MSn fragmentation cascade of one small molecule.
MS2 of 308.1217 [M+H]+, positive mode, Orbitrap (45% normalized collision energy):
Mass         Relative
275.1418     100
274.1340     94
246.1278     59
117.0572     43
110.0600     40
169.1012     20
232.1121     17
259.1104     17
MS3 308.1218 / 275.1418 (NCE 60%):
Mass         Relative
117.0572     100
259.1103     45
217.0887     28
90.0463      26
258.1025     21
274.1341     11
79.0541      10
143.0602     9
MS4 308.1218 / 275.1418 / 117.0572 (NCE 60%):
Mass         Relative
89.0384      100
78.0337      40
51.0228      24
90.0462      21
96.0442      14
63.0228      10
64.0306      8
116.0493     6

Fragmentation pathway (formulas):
C18H18N3S+, minus HS gives C18H17N3+
1. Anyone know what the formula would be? C18H17N3S
2. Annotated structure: CCc1ccc(-c2ccc(SCc3ccccn3)nn2)cc1
3. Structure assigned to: 3-(4-ethylphenyl)-6-(pyridin-2-ylmethylsulfanyl)pyridazine
